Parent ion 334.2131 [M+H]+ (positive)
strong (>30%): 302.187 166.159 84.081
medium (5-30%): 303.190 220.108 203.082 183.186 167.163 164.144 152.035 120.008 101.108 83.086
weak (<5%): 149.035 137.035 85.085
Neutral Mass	333.2052
Formula	C18H27N3O3
Fragments	302.187 C17H24N3O2+, 220.108 C11H14N3O2+, 166.159 C11H20N+, 101.108 C5H13N2+, 84.081 C5H10N+
Groups	ester; amide; methoxy; tertiary amine; piperidine
Smiles	COC(=O)c1ccc(C(=O)NC2CCN(C3CCCCC3)CC2)[nH]1
Instrument	Bruker timsTOF Pro 2
Collision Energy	40 eV
Ccs	187.8
